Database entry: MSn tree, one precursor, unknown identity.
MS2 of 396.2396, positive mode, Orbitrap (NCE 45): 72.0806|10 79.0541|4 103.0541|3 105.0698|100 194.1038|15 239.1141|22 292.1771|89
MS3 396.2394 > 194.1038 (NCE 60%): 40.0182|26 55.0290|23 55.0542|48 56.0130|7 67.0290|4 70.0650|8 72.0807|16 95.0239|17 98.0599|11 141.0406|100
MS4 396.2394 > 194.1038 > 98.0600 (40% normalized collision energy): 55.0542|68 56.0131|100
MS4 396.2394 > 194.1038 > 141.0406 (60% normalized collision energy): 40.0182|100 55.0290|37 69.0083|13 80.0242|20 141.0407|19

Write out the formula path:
C22H30N5O2+ -(C14H18O)-> C8H12N5O+ -(C3H4N4)-> C5H8NO+
- Ion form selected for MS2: [M+H]+
- From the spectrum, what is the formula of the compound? C22H29N5O2
- Structure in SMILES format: C1CCCN1C(=O)c1nnc(N2CCC3(CCOC3)C2)n1CCc1ccccc1
